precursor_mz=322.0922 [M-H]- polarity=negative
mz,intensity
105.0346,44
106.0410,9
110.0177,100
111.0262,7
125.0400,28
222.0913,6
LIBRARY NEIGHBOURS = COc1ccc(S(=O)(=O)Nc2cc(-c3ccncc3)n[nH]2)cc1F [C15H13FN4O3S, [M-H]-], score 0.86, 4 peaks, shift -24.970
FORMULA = C16H18FNO3S
SMILES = COc1ccc(S(=O)(=O)Nc2c(C)cc(C)cc2C)c(F)c1
INSTRUMENT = Bruker timsTOF Pro 2
COLLISION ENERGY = 60 eV
CCS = 173.6
